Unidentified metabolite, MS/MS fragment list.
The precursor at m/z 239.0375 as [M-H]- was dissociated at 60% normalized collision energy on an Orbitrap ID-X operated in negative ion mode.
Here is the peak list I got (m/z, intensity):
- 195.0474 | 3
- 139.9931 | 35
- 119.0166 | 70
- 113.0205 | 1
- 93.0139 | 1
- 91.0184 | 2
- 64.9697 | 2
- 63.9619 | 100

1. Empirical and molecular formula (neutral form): C11H12O4S
2. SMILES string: O=C(O)c1ccc(S(=O)(=O)C2CCC2)cc1
